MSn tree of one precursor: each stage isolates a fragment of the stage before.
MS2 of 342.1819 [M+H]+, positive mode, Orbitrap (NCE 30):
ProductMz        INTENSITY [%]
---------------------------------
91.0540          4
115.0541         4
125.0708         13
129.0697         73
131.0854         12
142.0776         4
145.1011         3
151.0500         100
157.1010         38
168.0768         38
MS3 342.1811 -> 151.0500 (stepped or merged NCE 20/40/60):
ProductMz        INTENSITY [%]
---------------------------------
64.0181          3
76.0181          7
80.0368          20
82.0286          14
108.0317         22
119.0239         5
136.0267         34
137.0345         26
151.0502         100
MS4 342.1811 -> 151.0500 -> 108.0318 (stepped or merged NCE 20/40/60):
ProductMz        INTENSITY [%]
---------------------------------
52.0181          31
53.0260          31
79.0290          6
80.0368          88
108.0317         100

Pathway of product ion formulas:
C19H24N3O3+ -(C12H17NO)-> C7H7N2O2+ -(C2H3O)-> C5H4N2O+
Question: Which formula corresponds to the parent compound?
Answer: C19H23N3O3
Question: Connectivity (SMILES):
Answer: COc1ccc(NC(=O)NC(CC2CCOC2)c2ccccc2)cn1
